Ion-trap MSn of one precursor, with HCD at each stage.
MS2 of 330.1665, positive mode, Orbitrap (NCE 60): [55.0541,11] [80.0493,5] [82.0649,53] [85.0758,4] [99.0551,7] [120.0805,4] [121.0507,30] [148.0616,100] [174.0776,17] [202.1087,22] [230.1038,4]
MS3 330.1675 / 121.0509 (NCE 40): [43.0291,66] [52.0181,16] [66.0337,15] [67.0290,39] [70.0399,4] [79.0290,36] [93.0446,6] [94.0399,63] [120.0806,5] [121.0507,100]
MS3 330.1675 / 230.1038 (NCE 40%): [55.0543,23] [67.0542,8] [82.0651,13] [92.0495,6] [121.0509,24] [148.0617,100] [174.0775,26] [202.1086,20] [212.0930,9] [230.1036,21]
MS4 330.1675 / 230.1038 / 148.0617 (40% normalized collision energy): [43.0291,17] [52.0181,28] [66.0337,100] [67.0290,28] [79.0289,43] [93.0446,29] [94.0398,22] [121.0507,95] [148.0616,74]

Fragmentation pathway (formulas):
C15H20N7O2+, minus C10H15N3O2 gives C5H5N4+
C15H20N7O2+, minus C4H8N2O gives C11H12N5O+, minus C5H6O gives C6H6N5+
{"adduct": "[M+H]+", "formula": "C15H19N7O2", "smiles": "O=C1CN(C(=O)C2CCN(c3ccc4nncn4n3)CC2)CCN1"}
